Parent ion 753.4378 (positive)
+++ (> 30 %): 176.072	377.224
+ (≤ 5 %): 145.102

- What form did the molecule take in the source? [2M+H]+
- What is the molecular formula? C24H28N2O2
- Formula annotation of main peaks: 377.224 C24H29N2O2+; 176.072 C10H10NO2+
- Molecular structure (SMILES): C(=O)(c1ccc(CCC(N)=O)cc1)N(C1CC1)C1CC(c2ccccc2C)C1
- Instrument: Bruker timsTOF Pro 2
- Energy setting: 40 eV
- CCS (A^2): 269.6
